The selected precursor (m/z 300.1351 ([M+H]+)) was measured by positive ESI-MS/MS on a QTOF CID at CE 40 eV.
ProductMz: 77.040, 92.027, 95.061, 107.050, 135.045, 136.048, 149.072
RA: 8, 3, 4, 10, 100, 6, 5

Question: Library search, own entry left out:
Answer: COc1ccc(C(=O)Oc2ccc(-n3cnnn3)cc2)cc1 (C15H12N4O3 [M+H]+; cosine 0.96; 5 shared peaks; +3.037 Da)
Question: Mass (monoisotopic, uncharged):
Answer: 299.1270
Question: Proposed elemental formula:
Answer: C16H17N3O3
Question: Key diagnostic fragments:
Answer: 135.045 = methylenedioxybenzyl or methoxybenzoyl; 77.040 = phenyl
Question: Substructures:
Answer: amide, methoxy, benzene ring, pyridine
Question: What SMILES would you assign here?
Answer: COc1ccc(C(=O)NCCC(=O)Nc2cccnc2)cc1
